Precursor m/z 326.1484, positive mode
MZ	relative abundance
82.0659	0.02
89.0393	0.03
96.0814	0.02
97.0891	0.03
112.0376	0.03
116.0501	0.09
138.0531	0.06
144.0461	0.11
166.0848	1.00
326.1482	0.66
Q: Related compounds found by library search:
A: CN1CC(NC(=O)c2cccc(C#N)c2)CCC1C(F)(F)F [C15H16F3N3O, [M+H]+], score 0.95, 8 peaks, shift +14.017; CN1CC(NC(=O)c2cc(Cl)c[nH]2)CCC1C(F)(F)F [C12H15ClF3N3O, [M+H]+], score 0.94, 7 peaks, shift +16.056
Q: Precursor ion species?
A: [M+H]+
Q: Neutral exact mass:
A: 325.1402
Q: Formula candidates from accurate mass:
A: C13H28ClN3S2 (-0.6 ppm), C13H20ClN7O (-2.0 ppm), C16H18F3N3O (+2.9 ppm); 38 CHNOPSFCl formulas within 10 ppm
Q: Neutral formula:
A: C16H18F3N3O
Q: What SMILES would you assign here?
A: C(C#N)c1cccc(C(=O)NC2CCC(C(F)(F)F)N(C)C2)c1
Q: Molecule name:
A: 3-(cyanomethyl)-N-[1-methyl-6-(trifluoromethyl)piperidin-3-yl]benzamide
Q: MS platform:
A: Bruker timsTOF Pro 2
Q: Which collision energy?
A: stepped 20/40/60 eV
Q: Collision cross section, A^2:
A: 174.7
